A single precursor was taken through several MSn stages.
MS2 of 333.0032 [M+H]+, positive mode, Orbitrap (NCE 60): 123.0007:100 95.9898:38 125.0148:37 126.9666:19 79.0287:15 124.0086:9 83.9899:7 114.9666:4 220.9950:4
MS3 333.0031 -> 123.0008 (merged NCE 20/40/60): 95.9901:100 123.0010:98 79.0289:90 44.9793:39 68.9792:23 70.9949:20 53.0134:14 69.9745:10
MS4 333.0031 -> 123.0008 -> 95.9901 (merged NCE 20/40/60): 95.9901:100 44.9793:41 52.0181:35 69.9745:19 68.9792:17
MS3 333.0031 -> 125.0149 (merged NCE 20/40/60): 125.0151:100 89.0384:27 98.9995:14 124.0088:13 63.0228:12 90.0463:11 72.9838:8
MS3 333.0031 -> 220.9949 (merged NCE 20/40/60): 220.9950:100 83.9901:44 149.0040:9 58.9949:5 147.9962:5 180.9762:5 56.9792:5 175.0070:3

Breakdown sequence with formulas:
C14H10ClN4S2+ -(C7H4N4S2)-> C7H6Cl+
C14H10ClN4S2+ -(C6H5Cl)-> C8H5N4S2+
Formula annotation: C14H9ClN4S2. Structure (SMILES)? Clc1ccc(Cc2nnc3sc(-c4cccs4)nn23)cc1. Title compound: 3-(4-chlorobenzyl)-6-(2-thienyl)[1,2,4]triazolo[3,4-b][1,3,4]thiadiazole.
